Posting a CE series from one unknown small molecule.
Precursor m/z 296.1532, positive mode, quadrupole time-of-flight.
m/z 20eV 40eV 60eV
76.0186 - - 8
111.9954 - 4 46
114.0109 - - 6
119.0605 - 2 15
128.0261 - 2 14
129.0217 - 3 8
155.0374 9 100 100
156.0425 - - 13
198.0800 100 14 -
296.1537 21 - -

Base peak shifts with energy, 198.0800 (C9H13ClN3+) first, then 155.0374 (C7H8ClN2+) at the top of the ramp.
{"adduct": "[M+H]+", "fragments": "198.0800 C9H13ClN3+; 155.0374 C7H8ClN2+; 119.0605 C7H7N2+; 111.9954 C5H3ClN+", "formula": "C15H22ClN3O", "smiles": "CCC(C)CC(=O)N1CCN(c2ncccc2Cl)CC1"}
